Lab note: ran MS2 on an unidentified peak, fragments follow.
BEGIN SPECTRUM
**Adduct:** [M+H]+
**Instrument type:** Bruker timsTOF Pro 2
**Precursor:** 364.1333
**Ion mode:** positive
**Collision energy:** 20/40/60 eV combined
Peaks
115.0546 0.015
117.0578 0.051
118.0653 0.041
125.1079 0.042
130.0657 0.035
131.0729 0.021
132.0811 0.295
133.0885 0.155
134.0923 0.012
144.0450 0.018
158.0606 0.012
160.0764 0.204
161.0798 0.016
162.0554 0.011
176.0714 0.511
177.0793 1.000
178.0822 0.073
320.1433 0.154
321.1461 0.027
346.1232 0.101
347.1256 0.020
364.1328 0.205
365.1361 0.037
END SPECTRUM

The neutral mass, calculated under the [M+H]+ assumption, is 364.1333 - 1.0073 = 363.1260 Da.
My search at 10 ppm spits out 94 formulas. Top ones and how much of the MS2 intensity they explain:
C14H22FN3O5S -1.1 ppm, 96%
C15H15F2N7O2 +1.4 ppm, 94%
C17H21N3O4S +2.1 ppm, 97%
Consensus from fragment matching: C17H21N3O4S (+2.1 ppm error, RDBE 9).
How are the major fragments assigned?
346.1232 C17H20N3O3S+, loss of water (H2O)
320.1433 C16H22N3O2S+, loss of carbon dioxide (CO2)
177.0793 C10H11NO2+, loss of C7H11N2O2S
176.0714 C10H10NO2+, loss of C7H12N2O2S
160.0764 C10H10NO+, loss of C7H12N2O3S
133.0885 C9H11N+, loss of C8H11N2O4S
132.0811 C9H10N+, loss of C8H12N2O4S
Rough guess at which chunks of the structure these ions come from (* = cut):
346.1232 *C(=O)c1ccc2c(c1)CCCN2S(=O)(=O)c1cn(CC(C)C)cn1
320.1433 *c1ccc2c(c1)CCCN2S(=O)(=O)c1cn(CC(C)C)cn1
177.0793 *N1CCCc2cc(C(=O)O)ccc21
176.0714 *N1CCCc2cc(C(=O)O)ccc21
In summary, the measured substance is CC(C)Cn1cnc(S(=O)(=O)N2CCCc3cc(C(=O)O)ccc32)c1, of composition C17H21N3O4S.
